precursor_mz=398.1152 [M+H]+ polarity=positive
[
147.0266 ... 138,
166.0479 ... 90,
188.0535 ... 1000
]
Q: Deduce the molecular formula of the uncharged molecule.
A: C18H18F3N3O2S
Q: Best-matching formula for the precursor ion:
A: C18H19F3N3O2S+
Q: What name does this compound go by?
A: N-{[3-(2-methyl-1,3-thiazol-4-yl)phenyl]methyl}-1-(2,2,2-trifluoroacetyl)pyrrolidine-2-carboxamide
Q: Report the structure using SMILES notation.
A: Cc1nc(-c2cccc(CNC(=O)C3CCCN3C(=O)C(F)(F)F)c2)cs1
Q: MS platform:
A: Bruker timsTOF Pro 2
Q: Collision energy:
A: 40 eV
Q: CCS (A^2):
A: 180.6
